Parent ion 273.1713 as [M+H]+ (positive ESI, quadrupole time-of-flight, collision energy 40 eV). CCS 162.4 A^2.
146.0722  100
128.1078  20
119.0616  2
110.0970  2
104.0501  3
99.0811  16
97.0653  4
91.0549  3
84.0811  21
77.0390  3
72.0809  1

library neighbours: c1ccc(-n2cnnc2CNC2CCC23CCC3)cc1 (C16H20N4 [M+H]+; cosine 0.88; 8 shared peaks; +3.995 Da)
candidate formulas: C15H20N4O (+1.1 ppm), C15H28S2 (+2.9 ppm), C14H24O5 (+6.1 ppm), C8H17FN10 (+6.8 ppm); 10 CHNOPSFCl formulas within 10 ppm
formula: C15H20N4O
smiles: CC(NCc1nncn1-c1ccccc1)C1CCCO1
